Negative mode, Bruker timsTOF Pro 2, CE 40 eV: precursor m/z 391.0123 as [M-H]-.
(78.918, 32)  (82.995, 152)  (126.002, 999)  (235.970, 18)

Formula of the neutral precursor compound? C17H17BrN2O2S. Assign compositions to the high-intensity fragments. 126.002 C5H4NOS-, 82.995 C4H3S-, 78.918 Br-. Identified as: N2-[(4-bromophenyl)(cyclobutyl)methyl]thiophene-2,4-dicarboxamide. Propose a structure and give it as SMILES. NC(=O)c1csc(C(=O)NC(c2ccc(Br)cc2)C2CCC2)c1.
